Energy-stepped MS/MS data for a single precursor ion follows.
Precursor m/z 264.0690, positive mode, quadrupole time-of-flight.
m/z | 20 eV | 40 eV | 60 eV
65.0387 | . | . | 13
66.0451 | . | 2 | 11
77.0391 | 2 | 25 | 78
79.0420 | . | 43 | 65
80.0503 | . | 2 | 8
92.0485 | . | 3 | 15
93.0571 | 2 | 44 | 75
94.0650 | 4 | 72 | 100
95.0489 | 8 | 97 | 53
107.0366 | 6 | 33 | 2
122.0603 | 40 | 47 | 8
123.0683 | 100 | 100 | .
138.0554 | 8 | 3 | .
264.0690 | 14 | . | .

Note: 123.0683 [C7H9NO+] is the top peak at low CE, replaced by 94.0650 [C6H8N+] once the energy is high.
1. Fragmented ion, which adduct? [M+H]+
2. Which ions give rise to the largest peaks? 123.0683 C7H9NO+, 122.0603 C7H8NO+, 107.0366 C6H5NO+, 95.0489 C6H7O+, 94.0650 C6H8N+, 93.0571 C6H7N+, 92.0485 C6H6N+, 79.0420 C5H5N+
3. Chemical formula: C13H13NO3S
4. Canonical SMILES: COc1cccc(NS(=O)(=O)c2ccccc2)c1
